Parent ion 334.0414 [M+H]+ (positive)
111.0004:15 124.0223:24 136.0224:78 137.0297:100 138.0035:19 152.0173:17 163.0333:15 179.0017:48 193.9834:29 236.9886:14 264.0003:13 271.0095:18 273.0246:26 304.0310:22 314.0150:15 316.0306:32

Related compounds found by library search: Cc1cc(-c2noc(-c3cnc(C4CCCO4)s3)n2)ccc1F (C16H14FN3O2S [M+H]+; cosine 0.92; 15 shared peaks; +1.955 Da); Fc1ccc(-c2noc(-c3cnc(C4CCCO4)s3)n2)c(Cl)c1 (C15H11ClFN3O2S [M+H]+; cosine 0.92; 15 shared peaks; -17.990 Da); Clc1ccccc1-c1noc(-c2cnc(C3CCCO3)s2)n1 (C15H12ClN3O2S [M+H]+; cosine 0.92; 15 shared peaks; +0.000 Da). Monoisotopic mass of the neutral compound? 333.0339. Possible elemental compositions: C15H12ClN3O2S (+0.7 ppm), C12H13ClFN3O3S (-2.7 ppm), C11H10F6NO2P (-3.6 ppm), C14H9FN3O4P (+8.0 ppm); 89 CHNOPSFCl formulas within 10 ppm. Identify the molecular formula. C15H12ClN3O2S. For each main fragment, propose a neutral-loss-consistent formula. 179.0017 C8H4ClN2O+; 137.0297 C7H7NS+; 136.0224 C7H6NS+. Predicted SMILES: Clc1cccc(-c2noc(-c3cnc(C4CCCO4)s3)n2)c1. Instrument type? Bruker timsTOF Pro 2. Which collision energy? 40 eV. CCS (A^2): 182.0.
